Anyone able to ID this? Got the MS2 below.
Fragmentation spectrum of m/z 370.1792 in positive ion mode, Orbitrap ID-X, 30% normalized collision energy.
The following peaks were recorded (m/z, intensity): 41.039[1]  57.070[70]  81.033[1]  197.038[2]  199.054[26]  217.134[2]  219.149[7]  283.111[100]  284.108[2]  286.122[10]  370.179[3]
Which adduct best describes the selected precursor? [M+H]+. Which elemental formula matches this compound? C17H27N3O4S. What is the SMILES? CC(C)(C)C(=O)N(CCS(=O)(=O)N1CCOCC1)Cc1ccccn1. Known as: 2,2-dimethyl-N-[2-(4-morpholinylsulfonyl)ethyl]-N-(2-pyridinylmethyl)propanamide.
